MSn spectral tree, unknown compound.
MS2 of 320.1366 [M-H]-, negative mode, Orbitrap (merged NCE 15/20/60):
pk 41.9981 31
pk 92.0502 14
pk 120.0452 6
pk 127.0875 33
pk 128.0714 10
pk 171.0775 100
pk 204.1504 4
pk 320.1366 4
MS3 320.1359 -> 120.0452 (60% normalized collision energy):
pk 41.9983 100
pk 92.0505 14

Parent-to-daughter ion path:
C14H18N5O4- -(C7H12N4O3)-> C7H6NO-
{"formula": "C14H19N5O4", "smiles": "[N-]=[N+]=Nc1ccccc1COC(=O)NCCCCC(N)C(=O)O"}
